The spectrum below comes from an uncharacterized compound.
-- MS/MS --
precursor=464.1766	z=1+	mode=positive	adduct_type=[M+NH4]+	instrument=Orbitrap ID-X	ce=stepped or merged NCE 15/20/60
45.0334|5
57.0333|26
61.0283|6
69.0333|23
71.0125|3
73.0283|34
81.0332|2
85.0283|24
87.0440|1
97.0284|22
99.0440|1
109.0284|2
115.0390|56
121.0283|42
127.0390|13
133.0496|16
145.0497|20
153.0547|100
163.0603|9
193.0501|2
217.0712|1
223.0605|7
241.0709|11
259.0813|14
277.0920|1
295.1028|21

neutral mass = 446.1424
precursor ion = C19H30NO12+
fragments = 153.0547 C8H9O3+; 121.0283 C7H5O2+; 115.0390 C5H7O3+; 73.0283 C3H5O2+; 57.0333 C3H5O+
formula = C19H26O12
rdbe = 7
groups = ester, alcohol, methoxy, glycoside, benzene ring
smiles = COC(=O)c1ccccc1OC1OC(COC2OCC(O)C(O)C2O)C(O)C(O)C1O
name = Gaultherin
